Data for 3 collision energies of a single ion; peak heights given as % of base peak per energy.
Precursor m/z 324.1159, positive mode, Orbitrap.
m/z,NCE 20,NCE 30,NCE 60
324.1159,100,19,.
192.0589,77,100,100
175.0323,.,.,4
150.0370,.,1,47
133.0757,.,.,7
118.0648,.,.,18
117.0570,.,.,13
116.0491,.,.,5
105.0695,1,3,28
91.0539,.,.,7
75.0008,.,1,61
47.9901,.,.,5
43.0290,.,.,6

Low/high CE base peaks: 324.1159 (C18H18N3OS+) / 192.0589 (C9H10N3S+).
Q: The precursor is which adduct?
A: [M+H]+
Q: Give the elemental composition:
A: C18H17N3OS
Q: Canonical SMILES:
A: Cc1ccccc1-c1nnc(NC(=O)CCc2ccccc2)s1
